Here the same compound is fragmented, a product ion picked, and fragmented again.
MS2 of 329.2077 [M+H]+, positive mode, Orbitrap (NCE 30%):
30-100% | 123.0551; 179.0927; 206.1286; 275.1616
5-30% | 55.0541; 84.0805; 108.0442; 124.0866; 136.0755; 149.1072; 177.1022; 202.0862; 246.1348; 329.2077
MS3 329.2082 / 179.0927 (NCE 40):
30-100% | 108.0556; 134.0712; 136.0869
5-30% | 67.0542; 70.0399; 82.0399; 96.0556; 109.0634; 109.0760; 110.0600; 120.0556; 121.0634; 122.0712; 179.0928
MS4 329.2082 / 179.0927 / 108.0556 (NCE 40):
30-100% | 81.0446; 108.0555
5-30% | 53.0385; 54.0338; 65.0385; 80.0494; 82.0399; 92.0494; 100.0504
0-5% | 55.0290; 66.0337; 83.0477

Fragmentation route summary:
C17H25N6O+, minus C9H14N2 gives C8H11N4O+, minus C3H5NO gives C5H6N3+
Assigned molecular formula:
C17H24N6O
Output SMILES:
CCn1nccc1C(=O)N1CCCCC1c1nncn1CC1CC1
Name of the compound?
2-[4-(CYCLOPROPYLMETHYL)-4H-1,2,4-TRIAZOL-3-YL]-1-(1-ETHYL-1H-PYRAZOLE-5-CARBONYL)PIPERIDINE
